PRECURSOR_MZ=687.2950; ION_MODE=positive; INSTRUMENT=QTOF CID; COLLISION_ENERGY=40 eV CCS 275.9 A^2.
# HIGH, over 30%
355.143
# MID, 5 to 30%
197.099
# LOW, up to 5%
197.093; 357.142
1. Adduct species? [2M+Na]+
2. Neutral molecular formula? C21H20N2O2
3. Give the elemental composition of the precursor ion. C42H40N4NaO4+
4. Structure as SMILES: COc1ccc(C(NC(=O)c2ccc(C)nc2)c2ccccc2)cc1
